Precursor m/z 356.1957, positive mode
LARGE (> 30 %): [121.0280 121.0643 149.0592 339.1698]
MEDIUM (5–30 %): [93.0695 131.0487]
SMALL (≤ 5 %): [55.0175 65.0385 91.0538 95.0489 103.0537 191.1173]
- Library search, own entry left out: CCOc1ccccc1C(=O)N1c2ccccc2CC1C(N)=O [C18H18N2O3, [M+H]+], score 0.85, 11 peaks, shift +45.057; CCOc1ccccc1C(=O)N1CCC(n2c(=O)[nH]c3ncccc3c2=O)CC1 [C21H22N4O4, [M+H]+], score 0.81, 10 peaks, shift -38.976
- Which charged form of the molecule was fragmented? [M+NH4]+
- So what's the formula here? C20H22N2O3
- Note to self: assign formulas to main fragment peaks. 339.1698 C20H23N2O3+; 149.0592 C9H9O2+; 131.0487 C9H7O+; 121.0643 C8H9O+; 121.0280 C7H5O2+; 103.0537 C8H7+; 93.0695 C7H9+; 55.0175 C3H3O+
- Deduced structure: CCOc1ccccc1C(=O)Nc1ccc(C)c(N2CCCC2=O)c1
- Which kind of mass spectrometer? Orbitrap ID-X
- CE: stepped or merged NCE 15/20/60
